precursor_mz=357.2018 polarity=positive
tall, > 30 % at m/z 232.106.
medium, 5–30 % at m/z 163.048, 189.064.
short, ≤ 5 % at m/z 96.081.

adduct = [M+H]+
candidate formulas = C16H23F3N6 (+2.5 ppm), C18H29FN2O2S (+3.2 ppm), C20H30ClFO2 (+7.5 ppm), C17H28F4O3 (-8.2 ppm); 46 CHNOPSFCl formulas within 10 ppm
formula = C16H23F3N6
fragments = 232.106 C10H13F3N3+, 189.064 C8H8F3N2+, 163.048 C6H6F3N2+, 96.081 C6H10N+
smiles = CC(C)Cn1ncnc1CN1CCCC(c2ncc(C(F)(F)F)[nH]2)C1
instrument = Bruker timsTOF Pro 2
collision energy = 40 eV
ccs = 179.8
